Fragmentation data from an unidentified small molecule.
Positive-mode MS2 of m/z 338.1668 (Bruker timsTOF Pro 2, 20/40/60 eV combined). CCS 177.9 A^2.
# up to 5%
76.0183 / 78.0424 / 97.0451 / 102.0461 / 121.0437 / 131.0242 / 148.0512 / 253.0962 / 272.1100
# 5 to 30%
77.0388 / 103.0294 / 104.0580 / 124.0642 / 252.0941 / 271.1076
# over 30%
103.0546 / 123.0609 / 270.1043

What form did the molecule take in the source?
[M+H]+
So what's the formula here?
C20H20FN3O
Annotated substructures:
amide, nitrile, benzene ring, pyridine, aryl fluoride
Which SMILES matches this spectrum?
N#Cc1ccc(C(=O)N(CCc2cccc(F)c2)C2CCCC2)nc1
Annotated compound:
5-cyano-N-cyclopentyl-N-[2-(3-fluorophenyl)ethyl]pyridine-2-carboxamide
